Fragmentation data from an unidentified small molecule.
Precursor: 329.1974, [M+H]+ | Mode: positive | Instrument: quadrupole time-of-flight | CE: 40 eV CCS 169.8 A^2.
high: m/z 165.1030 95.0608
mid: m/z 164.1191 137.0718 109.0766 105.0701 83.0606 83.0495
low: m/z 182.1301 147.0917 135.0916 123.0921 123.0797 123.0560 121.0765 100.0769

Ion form [M+H]+; neutral M computed as 329.1974 - 1.0073 = 328.1901.
Filtering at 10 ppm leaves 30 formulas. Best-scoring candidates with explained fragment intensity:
C18H24N4O2 +0.6 ppm, 99%
C15H25FN4O3 -2.9 ppm, 99%
C11H21FN10O +5.3 ppm, 99%
Tied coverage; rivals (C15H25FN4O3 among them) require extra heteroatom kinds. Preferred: C18H24N4O2, +0.6 ppm, RDBE 9.
Assign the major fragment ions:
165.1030 C9H13N2O+, loss of C9H12N2O
164.1191 C9H14N3+, loss of C9H11NO2
137.0718 C7H9N2O+, loss of C11H16N2O
121.0765 C7H9N2+, loss of C11H16N2O2
109.0766 C6H9N2+, loss of C12H16N2O2
105.0701 C8H9+, loss of C10H16N4O2
95.0608 C5H7N2+, loss of C13H18N2O2
83.0606 C4H7N2+, loss of C14H18N2O2
83.0495 C5H7O+, loss of C13H18N4O
Best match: Cc1ccccc1CNC(=O)NC1CCCOC1c1cnn(C)c1 [C18H24N4O2]
